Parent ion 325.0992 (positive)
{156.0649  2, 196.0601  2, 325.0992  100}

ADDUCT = [M+H]+
CANDIDATE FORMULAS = C15H14F2N2O4 (-0.7 ppm), C19H17O3P (+1.2 ppm), C10H20N4O4S2 (-2.1 ppm), C10H17F5N2O2S (-3.6 ppm), C12H15F3N2O5 (-4.3 ppm); 37 CHNOPSFCl formulas within 5 ppm
FORMULA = C15H14F2N2O4
SMILES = COc1cn(CC(=O)Nc2ccc(F)cc2F)c(CO)cc1=O
INSTRUMENT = Orbitrap ID-X
COLLISION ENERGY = NCE 20%
